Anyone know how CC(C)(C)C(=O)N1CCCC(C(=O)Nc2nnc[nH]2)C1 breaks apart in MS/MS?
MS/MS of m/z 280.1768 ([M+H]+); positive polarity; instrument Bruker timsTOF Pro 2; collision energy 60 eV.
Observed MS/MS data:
m/e | 67.054 | 80.049 | 82.066 | 83.072 | 84.081 | 85.051 | 96.055 | 97.052 | 100.076 | 110.060 | 111.031 | 112.078 | 118.076 | 122.049 | 149.083 | 150.081 | 167.091
norm. int. | 6 | 2 | 3 | 3 | 100 | 79 | 5 | 13 | 6 | 3 | 15 | 14 | 2 | 2 | 6 | 2 | 4
Collision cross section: 162.7
